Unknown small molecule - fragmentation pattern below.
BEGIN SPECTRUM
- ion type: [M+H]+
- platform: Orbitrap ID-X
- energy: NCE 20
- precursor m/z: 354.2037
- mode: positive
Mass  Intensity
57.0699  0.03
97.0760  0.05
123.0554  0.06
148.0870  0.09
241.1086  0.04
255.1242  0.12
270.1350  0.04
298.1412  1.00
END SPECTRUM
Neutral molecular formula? C18H23N7O. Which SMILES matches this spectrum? CCc1c(C(=O)Nc2cccc(-c3nnnn3C)c2)cnn1C(C)(C)C.
